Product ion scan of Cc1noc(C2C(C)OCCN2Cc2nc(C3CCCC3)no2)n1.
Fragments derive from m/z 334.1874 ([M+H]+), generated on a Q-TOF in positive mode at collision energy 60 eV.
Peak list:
69.045 7 C3H5N2+
82.064 2 C5H8N+
84.044 10 C4H6NO+
112.076 100 C6H10NO+
Ion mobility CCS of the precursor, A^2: 178.4
